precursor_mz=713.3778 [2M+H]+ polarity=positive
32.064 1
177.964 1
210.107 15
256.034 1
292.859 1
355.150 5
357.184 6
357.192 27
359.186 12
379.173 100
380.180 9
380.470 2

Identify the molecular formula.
C19H24N4O3
Formula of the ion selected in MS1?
C38H49N8O6+
Identify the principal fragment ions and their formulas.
357.192 C19H25N4O3+
MS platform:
Bruker timsTOF Pro 2
Collision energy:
20 eV
Collision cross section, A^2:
255.7
